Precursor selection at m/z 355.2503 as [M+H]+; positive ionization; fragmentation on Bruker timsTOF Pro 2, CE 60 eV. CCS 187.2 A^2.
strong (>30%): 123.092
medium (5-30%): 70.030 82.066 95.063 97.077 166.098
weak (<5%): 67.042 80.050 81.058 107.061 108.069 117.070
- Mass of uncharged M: 354.2420
- Determine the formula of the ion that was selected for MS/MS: C21H31N4O+
- Proposed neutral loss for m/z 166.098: C13H19N
- What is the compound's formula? C21H30N4O
- What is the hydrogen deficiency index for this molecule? 9
- Functional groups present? urea; benzene ring; pyrazole
- Name: 1-[1-(1,3-dimethyl-1H-pyrazol-4-yl)ethyl]-3-{[(1R,3S)-3-(propan-2-yl)-2,3-dihydro-1H-inden-1-yl]methyl}urea
- Molecular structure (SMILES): Cc1nn(C)cc1C(C)NC(=O)NCC1CC(C(C)C)c2ccccc21
